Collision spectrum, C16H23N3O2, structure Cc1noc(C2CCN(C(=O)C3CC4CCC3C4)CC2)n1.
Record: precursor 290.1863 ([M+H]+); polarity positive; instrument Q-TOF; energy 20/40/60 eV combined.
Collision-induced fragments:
- +++, above 30% of base peak: 95.0862 [C7H11+] 168.1133 [C8H14N3O+] 290.1867 [C16H24N3O2+]
- ++, 5-30%: 84.0815 [C5H10N+] 93.0705 [C7H9+] 112.0759 [C6H10NO+] 123.0808 [C8H11O+]
- +, below 5%: 94.0651 [C6H8N+]
CCS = 170.5
